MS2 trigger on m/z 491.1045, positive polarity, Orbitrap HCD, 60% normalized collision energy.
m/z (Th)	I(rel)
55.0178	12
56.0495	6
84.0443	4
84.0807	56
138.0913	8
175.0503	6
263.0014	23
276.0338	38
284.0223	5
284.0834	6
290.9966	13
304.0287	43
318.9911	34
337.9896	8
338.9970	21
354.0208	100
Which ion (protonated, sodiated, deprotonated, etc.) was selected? [M+H]+. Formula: C23H21Cl2FN4O3. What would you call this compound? Poziotinib. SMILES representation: C=CC(=O)N1CCC(Oc2cc3c(Nc4ccc(Cl)c(Cl)c4F)ncnc3cc2OC)CC1.
